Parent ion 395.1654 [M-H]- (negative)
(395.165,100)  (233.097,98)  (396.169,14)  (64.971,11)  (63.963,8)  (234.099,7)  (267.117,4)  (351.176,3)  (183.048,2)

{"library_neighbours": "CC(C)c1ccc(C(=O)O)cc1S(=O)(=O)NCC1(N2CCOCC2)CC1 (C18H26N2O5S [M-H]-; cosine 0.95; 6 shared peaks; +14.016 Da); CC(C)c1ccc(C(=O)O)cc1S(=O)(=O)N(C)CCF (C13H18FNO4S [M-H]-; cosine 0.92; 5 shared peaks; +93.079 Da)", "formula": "C19H28N2O5S", "precursor_ion": "C19H27N2O5S-", "fragments": "351.176 C18H27N2O3S-, 267.117 C13H19N2O2S-, 233.097 C9H17N2O3S-, 64.971 HO2S-, 63.963 O2S-", "neutral_losses": "CO2 (carbon dioxide) to 351.176", "smiles": "O=S(=O)(c1cc(C(=O)O)ccc1C(C)C)N1CCN(CC2CCOC2)CC1", "name": "3-({4-[(oxolan-3-yl)methyl]piperazin-1-yl}sulfonyl)-4-(propan-2-yl)benzoic acid", "instrument": "Bruker timsTOF Pro 2", "collision_energy": "stepped 20/40/60 eV", "ccs": "197.4"}
